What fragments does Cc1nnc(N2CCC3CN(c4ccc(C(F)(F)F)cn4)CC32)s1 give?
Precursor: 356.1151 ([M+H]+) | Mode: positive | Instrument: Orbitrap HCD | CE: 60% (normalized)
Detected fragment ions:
# mz	INTENSITY	ion
241.095	100	C12H12F3N2+
194.075	61	C9H12N3S+
79.054	54	C6H7+
128.027	51	C4H6N3S+
99.001	46	C3H3N2S+
213.063	44	C10H8F3N2+
175.048	39	C7H6F3N2+
163.047	30	C6H6F3N2+
67.054	30	C5H7+
94.065	29	C6H8N+
221.089	26	C12H11F2N2+
116.027	26	C3H6N3S+
